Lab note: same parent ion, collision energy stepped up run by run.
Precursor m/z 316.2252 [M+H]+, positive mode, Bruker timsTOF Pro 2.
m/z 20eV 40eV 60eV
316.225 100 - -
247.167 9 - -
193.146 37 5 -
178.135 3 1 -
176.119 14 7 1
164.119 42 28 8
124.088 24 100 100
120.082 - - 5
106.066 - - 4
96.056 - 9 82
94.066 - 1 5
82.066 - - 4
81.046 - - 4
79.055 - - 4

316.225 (C16H26N7+) rules the low-energy spectrum, and 124.088 (C6H10N3+) rules the high-energy one.
What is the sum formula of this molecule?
C16H25N7
Top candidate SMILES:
C1CCC(c2ccc(N(C)C)nn2)N1Cc1nn(CC)nc1C
